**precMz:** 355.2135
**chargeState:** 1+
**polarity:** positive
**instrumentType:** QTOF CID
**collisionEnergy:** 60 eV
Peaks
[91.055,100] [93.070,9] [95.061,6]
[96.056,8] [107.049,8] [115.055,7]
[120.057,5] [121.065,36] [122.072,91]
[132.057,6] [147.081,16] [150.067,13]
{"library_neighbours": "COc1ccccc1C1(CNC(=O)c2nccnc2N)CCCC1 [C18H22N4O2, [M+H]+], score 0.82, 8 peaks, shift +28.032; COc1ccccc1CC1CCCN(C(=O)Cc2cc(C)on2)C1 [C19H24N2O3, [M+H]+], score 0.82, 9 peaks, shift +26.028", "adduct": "[M+H]+", "formula": "C20H26N4O2", "fragments": "150.067 C7H8N3O+; 147.081 C10H11O+; 122.072 C6H8N3+; 121.065 C8H9O+; 107.049 C7H7O+; 96.056 C4H6N3+; 93.070 C7H9+; 91.055 C7H7+", "groups": "amide; methoxy; benzene ring; piperidine", "smiles": "COc1ccccc1C1CCC(C)CN1C(=O)C1CCc2nncn2C1"}
